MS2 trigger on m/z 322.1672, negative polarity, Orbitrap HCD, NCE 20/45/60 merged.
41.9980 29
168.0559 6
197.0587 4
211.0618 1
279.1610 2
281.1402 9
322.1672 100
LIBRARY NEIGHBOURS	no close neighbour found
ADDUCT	[M-H]-
CANDIDATE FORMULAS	C18H21N5O (-0.4 ppm), C10H25N7O3S (+1.6 ppm), C15H30FNOS2 (-2.5 ppm); 11 CHNOPSFCl formulas within 5 ppm
FORMULA	C18H21N5O
FRAGMENTS	281.1402 C16H17N4O-, 168.0559 C10H6N3-
NEUTRAL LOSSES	C2H3N (acetonitrile) to 281.1402
SMILES	Cc1nnc(-c2nnc(NCC3CCCCC3)c3ccccc23)o1
NAME	N-(CYCLOHEXYLMETHYL)-4-(5-METHYL-1,3,4-OXADIAZOL-2-YL)PHTHALAZIN-1-AMINE
